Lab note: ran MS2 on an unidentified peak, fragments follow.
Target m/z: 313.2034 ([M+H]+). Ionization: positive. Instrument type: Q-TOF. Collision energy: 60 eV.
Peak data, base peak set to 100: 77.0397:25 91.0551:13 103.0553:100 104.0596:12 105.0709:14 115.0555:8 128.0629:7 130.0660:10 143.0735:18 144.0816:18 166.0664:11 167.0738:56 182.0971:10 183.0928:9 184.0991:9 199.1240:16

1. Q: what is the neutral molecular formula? C18H24N4O
2. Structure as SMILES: CCc1cc(NCC(c2ccccc2)N2CCOCC2)ncn1
